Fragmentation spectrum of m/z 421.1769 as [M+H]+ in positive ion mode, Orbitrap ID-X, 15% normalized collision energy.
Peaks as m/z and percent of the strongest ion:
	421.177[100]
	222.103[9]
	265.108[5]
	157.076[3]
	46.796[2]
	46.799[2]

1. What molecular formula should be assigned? C25H20N6O
2. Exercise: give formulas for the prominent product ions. 265.108 C15H13N4O+; 222.103 C14H12N3+
3. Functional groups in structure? amide, benzene ring, indole
4. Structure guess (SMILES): c12ccccc1n(C)cc2C=NNC(=O)c1nc(-c2ccccc2)n(-c2ccccc2)n1
